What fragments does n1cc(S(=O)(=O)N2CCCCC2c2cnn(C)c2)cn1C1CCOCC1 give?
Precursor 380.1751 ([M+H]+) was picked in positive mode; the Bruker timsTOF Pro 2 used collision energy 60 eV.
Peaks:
| m/z | rel. int. |
|---|---|
| 83.061 | 9 |
| 84.081 | 41 |
| 94.066 | 9 |
| 95.061 | 28 |
| 109.076 | 19 |
| 120.081 | 9 |
| 121.077 | 23 |
| 122.072 | 11 |
| 130.991 | 100 |
| 133.076 | 16 |
| 135.092 | 12 |
| 136.089 | 18 |
| 137.108 | 9 |
| 150.103 | 47 |
| 164.119 | 13 |
| 215.049 | 9 |
